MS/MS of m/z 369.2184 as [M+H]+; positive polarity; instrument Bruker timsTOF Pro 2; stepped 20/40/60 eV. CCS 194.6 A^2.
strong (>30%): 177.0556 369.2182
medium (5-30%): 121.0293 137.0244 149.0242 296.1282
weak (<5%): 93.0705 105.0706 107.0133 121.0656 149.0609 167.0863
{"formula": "C22H28N2O3", "smiles": "CC(C)N(C)Cc1ccccc1CNC(=O)c1ccc2c(c1)OCCCO2", "name": "N-[(2-{[methyl(propan-2-yl)amino]methyl}phenyl)methyl]-3,4-dihydro-2H-1,5-benzodioxepine-7-carboxamide"}
